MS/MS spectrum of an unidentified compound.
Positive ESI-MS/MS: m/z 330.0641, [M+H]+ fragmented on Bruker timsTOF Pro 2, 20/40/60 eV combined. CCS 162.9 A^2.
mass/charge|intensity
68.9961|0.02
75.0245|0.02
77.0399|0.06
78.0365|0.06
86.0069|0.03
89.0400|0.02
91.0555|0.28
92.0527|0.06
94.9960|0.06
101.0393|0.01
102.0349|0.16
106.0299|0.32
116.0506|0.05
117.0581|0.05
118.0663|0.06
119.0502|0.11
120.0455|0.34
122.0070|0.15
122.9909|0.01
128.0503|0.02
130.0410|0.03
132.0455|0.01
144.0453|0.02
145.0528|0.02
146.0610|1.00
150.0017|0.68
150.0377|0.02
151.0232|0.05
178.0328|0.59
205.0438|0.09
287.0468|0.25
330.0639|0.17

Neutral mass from [M+H]+: 330.0641 - 1.0073 = 329.0568 Da.
Accurate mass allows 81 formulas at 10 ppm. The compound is C12H10F3N5OS (+3.1 ppm, 9 rings plus double bonds).
Main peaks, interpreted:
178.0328 C9H8NOS+, loss of C3H3F3N4
151.0232 C3H2F3N4+, loss of C9H9NOS
146.0610 C9H8NO+, loss of C3H3F3N4S
120.0455 C7H6NO+, loss of C5H5F3N4S
119.0502 C8H7O+, loss of C4H4F3N5S
Possible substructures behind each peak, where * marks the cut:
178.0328 *SCCOc1ccccc1C#N
151.0232 *c1nnnn1CC(F)(F)F
146.0610 *CCOc1ccccc1C#N
120.0455 *Oc1ccccc1C#N
Confirmed: c1(SCCOc2ccccc2C#N)nnnn1CC(F)(F)F (C12H10F3N5OS).
